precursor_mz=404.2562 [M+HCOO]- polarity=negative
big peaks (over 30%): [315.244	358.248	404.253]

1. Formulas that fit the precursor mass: C18H34FN3O3 (-1.2 ppm), C21H33N3O2 (+2.0 ppm), C16H31F2N7 (-8.1 ppm), C26H33N (-9.2 ppm); 15 CHNOPSFCl formulas within 10 ppm
2. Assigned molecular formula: C21H33N3O2
3. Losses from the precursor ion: CH2O2 (formic acid from the adduct) to 358.248
4. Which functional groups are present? amide; urea; benzene ring; piperidine
5. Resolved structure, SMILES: Cc1cc(C(C)(C)C)cc(C)c1CCNC(=O)C1CCN(C(N)=O)CC1
6. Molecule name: N4-[2-(4-tert-butyl-2,6-dimethylphenyl)ethyl]piperidine-1,4-dicarboxamide
7. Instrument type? Bruker timsTOF Pro 2
8. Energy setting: 20 eV
9. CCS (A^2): 212.0
